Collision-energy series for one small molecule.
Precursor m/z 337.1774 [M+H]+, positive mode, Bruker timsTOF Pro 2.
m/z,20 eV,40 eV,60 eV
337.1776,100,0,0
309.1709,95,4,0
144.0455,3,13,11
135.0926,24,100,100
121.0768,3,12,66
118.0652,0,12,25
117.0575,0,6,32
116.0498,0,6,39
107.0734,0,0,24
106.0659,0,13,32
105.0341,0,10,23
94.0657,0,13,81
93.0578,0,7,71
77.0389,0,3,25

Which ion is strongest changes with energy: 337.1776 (C18H21N6O+) at the low end, 135.0926 (C8H11N2+) at the high end.
1. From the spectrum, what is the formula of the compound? C18H20N6O
2. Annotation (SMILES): CN(Cc1ccc(N(C)C)nc1)C(=O)c1cccc(-n2ccnn2)c1
